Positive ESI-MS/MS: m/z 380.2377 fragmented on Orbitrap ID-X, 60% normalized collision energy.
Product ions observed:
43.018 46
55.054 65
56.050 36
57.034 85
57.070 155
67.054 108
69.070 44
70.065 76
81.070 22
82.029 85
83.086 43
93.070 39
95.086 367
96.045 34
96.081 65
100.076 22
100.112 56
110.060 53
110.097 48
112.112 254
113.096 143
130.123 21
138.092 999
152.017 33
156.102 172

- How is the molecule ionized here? [M+H]+
- Which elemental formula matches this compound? C20H33N3O2S
- What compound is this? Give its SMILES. CC1CCN(C(CNC(=O)N2CCC(O)C(C)(C)C2)c2cccs2)CC1
